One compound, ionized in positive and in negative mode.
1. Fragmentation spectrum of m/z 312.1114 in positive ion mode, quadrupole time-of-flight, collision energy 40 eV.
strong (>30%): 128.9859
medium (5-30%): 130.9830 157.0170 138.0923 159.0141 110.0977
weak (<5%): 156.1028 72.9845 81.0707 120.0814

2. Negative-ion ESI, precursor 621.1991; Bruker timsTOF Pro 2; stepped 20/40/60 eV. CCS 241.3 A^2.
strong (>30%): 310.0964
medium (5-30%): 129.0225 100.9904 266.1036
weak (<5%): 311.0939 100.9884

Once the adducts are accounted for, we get 311.1041 from 312.1114 as [M+H]+; 311.1032 from 621.1991 as [2M-H]-.
1. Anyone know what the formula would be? C14H18ClN3O3
2. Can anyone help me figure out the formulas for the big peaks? from the [2M-H]- precursor, 310.0964 C14H17ClN3O3-; 129.0225 C5H6ClN2-; 100.9904 C3H2ClN2-
3. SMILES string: CCn1ncc(Cl)c1C(=O)N1CC(C(=O)O)C(C2CC2)C1
